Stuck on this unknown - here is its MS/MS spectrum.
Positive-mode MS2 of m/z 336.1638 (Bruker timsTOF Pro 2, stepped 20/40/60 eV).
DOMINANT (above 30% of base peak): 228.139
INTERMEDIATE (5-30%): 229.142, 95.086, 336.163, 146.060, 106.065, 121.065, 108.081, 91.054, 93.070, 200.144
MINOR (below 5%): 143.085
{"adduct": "[M+H]+", "formula": "C18H25NO3S", "smiles": "C12CCC(C1)C(C(=O)Nc1cccc(CS(=O)CCOC)c1)C2"}
